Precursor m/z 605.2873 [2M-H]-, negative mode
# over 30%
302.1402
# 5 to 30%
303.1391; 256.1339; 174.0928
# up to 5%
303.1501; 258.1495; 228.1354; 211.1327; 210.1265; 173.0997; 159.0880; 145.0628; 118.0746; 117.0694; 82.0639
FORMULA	C17H21NO4
SMILES	O=C(O)CN(C(=O)c1ccc2c(c1)CCC2)C1CCOCC1
INSTRUMENT	Bruker timsTOF Pro 2
COLLISION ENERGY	40 eV
CCS	248.0
